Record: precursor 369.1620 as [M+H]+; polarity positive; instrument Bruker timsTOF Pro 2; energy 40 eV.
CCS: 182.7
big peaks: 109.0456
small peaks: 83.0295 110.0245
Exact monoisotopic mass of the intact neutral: 368.1536. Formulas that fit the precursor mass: C23H25ClO2 (+1.1 ppm), C18H28ClF3S (-1.4 ppm), C13H25F5N2O2S (-2.6 ppm), C21H21FN2O3 (+3.0 ppm); 81 CHNOPSFCl formulas within 10 ppm. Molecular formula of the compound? C21H21FN2O3. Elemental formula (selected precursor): C21H22FN2O3+. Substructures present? amide, imide, benzene ring, aryl fluoride. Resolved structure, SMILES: O=C1C2C3C=CC(C3)C2C(=O)N1CC(=O)N(Cc1ccc(F)cc1)C1CC1.
